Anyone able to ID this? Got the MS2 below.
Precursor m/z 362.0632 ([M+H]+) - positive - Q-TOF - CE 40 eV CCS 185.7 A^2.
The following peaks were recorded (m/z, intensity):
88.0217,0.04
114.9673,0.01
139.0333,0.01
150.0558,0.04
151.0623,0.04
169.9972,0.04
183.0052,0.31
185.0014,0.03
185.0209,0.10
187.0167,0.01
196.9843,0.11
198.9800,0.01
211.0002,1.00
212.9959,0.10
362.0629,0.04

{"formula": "C16H15N3O3S2", "smiles": "O1CCOc2cc(NC(=O)c3cc4sc(N(C)C)nc4s3)ccc21", "name": "N-(2,3-dihydro-1,4-benzodioxin-6-yl)-2-(dimethylamino)thieno[2,3-d][1,3]thiazole-5-carboxamide"}
